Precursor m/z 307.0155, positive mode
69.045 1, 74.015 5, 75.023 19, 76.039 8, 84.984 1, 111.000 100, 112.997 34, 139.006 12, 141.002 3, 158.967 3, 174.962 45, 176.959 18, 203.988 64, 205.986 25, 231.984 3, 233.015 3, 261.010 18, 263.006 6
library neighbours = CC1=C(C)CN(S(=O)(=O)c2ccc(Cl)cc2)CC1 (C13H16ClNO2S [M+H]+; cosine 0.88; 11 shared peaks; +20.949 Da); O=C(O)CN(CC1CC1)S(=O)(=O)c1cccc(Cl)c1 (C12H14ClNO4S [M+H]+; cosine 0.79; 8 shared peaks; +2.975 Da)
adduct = [M+H]+
formula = C10H11ClN2O5S
fragments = 261.010 C9H10ClN2O3S+; 203.988 C7H7ClNO2S+; 174.962 C6H4ClO2S+; 111.000 C6H4Cl+; 75.023 C6H3+
neutral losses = CH2O2 (formic acid (or H2O + CO)) to 261.010
name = 2-[2-(2-chlorobenzenesulfonamido)acetamido]acetic acid
smiles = O=C(O)CNC(=O)CNS(=O)(=O)c1ccccc1Cl
instrument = Bruker timsTOF Pro 2
collision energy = 20/40/60 eV combined
ccs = 164.6
